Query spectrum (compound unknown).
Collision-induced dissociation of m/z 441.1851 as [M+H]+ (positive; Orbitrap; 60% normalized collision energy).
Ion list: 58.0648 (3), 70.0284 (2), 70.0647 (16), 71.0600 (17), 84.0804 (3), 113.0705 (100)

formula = C24H26ClFN4O
groups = tertiary amine; urea; benzene ring; indole; piperidine; aryl fluoride; aryl chloride
name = Sertindole
smiles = O=C1NCCN1CCN1CCC(c2cn(-c3ccc(F)cc3)c3ccc(Cl)cc23)CC1
